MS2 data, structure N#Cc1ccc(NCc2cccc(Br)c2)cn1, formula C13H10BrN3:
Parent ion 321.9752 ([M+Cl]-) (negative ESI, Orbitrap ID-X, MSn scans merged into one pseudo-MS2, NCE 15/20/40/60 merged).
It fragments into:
78.9187 999 Br-
103.0303 107 C6H3N2-
285.9982 655 C13H9BrN3-
